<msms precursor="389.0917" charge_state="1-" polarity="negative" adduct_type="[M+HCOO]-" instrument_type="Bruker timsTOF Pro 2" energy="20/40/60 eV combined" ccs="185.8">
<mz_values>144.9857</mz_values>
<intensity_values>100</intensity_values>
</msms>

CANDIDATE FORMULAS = C9H10F6N8 (+0.7 ppm), C15H18ClFN2O4 (-1.2 ppm), C9H21N4O6PS (+4.5 ppm), C10H14FN8O3P (+7.1 ppm), C23H17ClO (-9.6 ppm); 95 CHNOPSFCl formulas within 10 ppm
FORMULA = C15H18ClFN2O4
PRECURSOR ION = C16H19ClFN2O6-
FRAGMENTS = 144.9857 C6H3ClFO-
SMILES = COCC1(C(N)=O)CCCN1C(=O)COc1ccc(Cl)c(F)c1
NAME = 1-[2-(4-chloro-3-fluorophenoxy)acetyl]-2-(methoxymethyl)pyrrolidine-2-carboxamide
